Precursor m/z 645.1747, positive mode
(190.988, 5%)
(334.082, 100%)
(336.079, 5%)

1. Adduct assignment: [2M+Na]+
2. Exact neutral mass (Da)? 311.0924
3. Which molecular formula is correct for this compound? C15H18ClNO4
4. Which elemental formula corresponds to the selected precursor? C30H36Cl2N2NaO8+
5. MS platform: Bruker timsTOF Pro 2
6. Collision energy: 40 eV
7. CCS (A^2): 240.8
